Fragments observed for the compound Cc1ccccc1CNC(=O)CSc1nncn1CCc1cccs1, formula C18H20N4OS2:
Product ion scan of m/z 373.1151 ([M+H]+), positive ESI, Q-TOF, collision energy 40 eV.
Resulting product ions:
strong (>30%): 111.027 [C6H7S+] 105.070 [C8H9+]
medium (5-30%): 77.038 [C6H5+]
weak (<5%): 113.022 79.054 [C6H7+] 67.055 103.055 [C8H7+]
Ion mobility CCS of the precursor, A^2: 189.8
